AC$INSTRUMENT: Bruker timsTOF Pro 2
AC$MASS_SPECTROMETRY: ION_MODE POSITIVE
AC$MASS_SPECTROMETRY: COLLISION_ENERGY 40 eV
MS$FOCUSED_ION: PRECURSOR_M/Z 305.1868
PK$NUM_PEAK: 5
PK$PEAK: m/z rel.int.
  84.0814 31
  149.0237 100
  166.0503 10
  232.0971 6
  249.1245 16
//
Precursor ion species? [M+H]+. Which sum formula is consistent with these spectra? C17H24N2O3. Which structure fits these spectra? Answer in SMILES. CC(C)(C)N1CCC(NC(=O)c2cccc3c2OCO3)CC1.
